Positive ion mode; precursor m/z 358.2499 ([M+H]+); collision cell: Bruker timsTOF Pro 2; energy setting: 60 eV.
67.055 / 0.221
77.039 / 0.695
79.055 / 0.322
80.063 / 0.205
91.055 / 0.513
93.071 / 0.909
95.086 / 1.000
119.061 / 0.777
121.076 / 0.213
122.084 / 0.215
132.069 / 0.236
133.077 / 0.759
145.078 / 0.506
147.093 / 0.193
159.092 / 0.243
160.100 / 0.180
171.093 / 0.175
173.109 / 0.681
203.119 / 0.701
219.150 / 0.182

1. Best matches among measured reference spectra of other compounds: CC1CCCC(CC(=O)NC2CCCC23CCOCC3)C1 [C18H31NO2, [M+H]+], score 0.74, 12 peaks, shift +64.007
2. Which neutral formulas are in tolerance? C12H33FN7O2P (+2.5 ppm), C21H31N3O2 (+2.8 ppm), C18H35ClF3N (+4.5 ppm), C16H31F4N3O (+6.4 ppm), C19H30F3N3 (+9.6 ppm); 21 CHNOPSFCl formulas within 10 ppm
3. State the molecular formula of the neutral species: C21H31N3O2
4. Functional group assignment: amide; alcohol; aniline nitrogen; benzene ring; piperidine
5. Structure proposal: O=C(CNc1ccccc1N1CCC(CO)CC1)NC(C1CC1)C1CC1
